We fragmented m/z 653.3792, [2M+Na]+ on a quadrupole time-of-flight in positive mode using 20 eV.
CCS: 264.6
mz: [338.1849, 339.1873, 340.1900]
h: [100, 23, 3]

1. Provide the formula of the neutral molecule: C18H25N3O2
2. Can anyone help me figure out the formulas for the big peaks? 338.1849 C18H25N3NaO2+
3. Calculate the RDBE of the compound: 8
